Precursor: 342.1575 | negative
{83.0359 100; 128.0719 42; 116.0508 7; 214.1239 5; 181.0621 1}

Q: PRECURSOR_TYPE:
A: [M-H]-
Q: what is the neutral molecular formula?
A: C17H21N5O3
Q: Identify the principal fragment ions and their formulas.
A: 214.1239 C14H16NO-, 128.0719 C6H10NO2-, 116.0508 C8H6N-, 83.0359 C2H3N4-
Q: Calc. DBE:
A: 10
Q: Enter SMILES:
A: Cc1nnnn1C(Cc1ccccc1)C(=O)N1CCCC(C(=O)O)C1
Q: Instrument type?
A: Bruker timsTOF Pro 2
Q: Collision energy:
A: 40 eV
Q: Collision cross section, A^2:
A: 179.1
